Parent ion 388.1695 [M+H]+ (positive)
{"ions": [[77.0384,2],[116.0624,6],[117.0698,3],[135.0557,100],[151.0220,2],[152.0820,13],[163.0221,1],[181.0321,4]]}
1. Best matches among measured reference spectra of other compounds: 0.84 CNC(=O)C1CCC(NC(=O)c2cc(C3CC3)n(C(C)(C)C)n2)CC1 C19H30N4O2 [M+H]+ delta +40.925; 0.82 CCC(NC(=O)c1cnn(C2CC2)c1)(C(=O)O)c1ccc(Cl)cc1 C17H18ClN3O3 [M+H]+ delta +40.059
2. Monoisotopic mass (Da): 387.1617
3. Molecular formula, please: C20H25N3O3S
4. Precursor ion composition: C20H26N3O3S+
5. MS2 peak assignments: 181.0321 C9H9O2S+; 152.0820 C7H10N3O+; 135.0557 C7H7N2O+; 117.0698 C9H9+; 116.0624 C9H8+
6. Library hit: 1-tert-butyl-5-cyclopropyl-N-(1,1-dioxo-3,4-dihydro-2H-1lambda6-benzothiopyran-4-yl)-1H-pyrazole-3-carboxamide
7. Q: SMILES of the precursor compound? CC(C)(C)n1nc(C(=O)NC2CCS(=O)(=O)c3ccccc32)cc1C1CC1
8. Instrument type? Bruker timsTOF Pro 2
9. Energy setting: 40 eV
10. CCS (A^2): 196.4
